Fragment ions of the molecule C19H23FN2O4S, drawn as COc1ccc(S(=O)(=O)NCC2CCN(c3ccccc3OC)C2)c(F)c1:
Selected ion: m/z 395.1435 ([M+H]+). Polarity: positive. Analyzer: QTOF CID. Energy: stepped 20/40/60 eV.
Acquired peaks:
mz:
120.045 121.053 123.069 136.076 141.036 162.092 174.092 188.108 189.002 189.115 190.123 395.145
RelativeIntensity:
52 54 36 90 61 35 107 69 59 138 60 999
CCS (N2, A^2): 193.3
